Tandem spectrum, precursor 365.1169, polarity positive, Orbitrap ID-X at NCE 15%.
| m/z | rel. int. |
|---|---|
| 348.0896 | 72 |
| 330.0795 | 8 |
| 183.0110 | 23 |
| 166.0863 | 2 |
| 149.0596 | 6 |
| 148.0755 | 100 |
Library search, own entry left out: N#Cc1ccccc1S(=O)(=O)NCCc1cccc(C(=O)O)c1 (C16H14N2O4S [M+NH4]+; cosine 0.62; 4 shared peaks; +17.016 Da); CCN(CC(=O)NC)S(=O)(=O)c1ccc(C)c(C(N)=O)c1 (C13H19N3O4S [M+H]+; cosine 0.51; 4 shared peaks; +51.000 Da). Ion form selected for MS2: [M+NH4]+. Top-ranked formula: C17H17NO5S. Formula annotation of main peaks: 348.0896 C17H18NO5S+; 330.0795 C17H16NO4S+; 183.0110 C8H7O3S+; 149.0596 C9H9O2+; 148.0755 C9H10NO+. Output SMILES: O=C(O)c1cccc(CCNS(=O)(=O)c2ccc3c(c2)CCO3)c1.
